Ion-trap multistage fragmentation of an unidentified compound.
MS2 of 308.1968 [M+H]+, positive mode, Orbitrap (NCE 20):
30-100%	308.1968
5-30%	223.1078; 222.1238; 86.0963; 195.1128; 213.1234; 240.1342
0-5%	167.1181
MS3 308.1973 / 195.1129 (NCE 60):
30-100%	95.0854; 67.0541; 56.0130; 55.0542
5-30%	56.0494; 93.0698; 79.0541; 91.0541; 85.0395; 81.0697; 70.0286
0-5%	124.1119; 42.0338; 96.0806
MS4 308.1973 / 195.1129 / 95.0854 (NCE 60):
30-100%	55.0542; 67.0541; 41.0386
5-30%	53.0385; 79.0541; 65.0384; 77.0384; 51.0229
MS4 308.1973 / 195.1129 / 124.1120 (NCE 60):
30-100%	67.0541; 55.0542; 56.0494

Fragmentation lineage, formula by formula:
C16H26N3O3+, minus C6H11NO gives C10H15N2O2+, minus C3H4N2O2 gives C7H11+
C16H26N3O3+, minus C6H11NO gives C10H15N2O2+, minus C2HNO2 gives C8H14N+
Q: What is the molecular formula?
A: C16H25N3O3
Q: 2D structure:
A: CC1CCCCC12NC(=O)N(CC(=O)NC1CCCC1)C2=O
